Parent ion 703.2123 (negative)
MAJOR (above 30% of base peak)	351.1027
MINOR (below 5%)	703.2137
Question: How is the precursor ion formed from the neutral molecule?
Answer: [2M-H]-
Question: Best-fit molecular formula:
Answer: C16H20N2O5S
Question: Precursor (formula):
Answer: C32H39N4O10S2-
Question: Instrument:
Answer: Bruker timsTOF Pro 2
Question: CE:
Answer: 20 eV
Question: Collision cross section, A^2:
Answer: 242.9
